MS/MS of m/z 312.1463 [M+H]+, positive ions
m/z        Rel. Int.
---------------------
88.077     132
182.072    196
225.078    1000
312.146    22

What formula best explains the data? C16H17N5O2. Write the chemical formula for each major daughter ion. 225.078 C12H9N4O+, 182.072 C11H8N3+, 88.077 C4H10NO+. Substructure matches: nitrile, urea, benzene ring, morpholine, imidazole. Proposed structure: c1ccc(C#N)cc1-c1c[nH]c(CNC(=O)N2CCOCC2)n1. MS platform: Bruker timsTOF Pro 2. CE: 20 eV. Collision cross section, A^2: 183.9.
